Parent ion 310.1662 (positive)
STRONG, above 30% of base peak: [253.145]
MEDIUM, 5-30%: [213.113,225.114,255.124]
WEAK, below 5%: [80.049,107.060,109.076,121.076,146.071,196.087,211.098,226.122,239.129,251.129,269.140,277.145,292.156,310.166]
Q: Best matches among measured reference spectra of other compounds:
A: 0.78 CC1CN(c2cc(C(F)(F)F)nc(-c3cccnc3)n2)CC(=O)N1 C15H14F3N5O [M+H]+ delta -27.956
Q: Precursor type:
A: [M+H]+
Q: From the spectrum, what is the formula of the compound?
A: C17H19N5O
Q: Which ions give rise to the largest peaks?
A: 253.145 C15H17N4+, 225.114 C13H13N4+, 213.113 C12H13N4+
Q: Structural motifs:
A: pyridine, pyrimidine
Q: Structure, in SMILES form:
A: CC1=NOC(CNc2nc(-c3cccnc3)nc3c2CCC3)C1
Q: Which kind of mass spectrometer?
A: Orbitrap ID-X
Q: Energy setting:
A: NCE 45
